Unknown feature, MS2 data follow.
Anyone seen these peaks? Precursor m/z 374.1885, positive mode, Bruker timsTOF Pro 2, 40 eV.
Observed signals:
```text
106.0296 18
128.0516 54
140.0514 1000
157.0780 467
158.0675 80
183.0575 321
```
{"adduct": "[M+H]+", "formula": "C20H24FN3O3", "smiles": "COc1ccnc(CNC(=O)NC2CC(Oc3ccccc3)C2(C)C)c1F"}
